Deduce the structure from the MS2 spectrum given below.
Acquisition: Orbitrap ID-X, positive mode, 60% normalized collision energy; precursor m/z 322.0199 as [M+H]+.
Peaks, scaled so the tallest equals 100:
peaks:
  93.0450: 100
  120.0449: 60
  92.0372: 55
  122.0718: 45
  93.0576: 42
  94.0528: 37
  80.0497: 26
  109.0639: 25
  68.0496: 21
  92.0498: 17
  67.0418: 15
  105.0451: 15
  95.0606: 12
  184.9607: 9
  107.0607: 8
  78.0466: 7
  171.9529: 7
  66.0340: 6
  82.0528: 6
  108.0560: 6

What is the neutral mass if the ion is [M+H]+? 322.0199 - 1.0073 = 321.0126 Da.
Allowing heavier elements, C13H12BrN3O2 fits at +4.2 ppm (RDBE 9).
Assign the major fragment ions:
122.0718 C6H8N3+, loss of C7H5BrO2
120.0449 C7H6NO+, loss of C6H7BrN2O
94.0528 C5H6N2+, loss of C8H7BrNO2
93.0450 C5H5N2+, loss of C8H8BrNO2
92.0372 C5H4N2+, loss of C8H9BrNO2
68.0496 C4H6N+, loss of C9H7BrN2O2
67.0418 C4H5N+, loss of C9H8BrN2O2
The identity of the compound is O=C(COc1ccc(Br)cc1)NN=Cc1ccc[nH]1, formula C13H12BrN3O2.
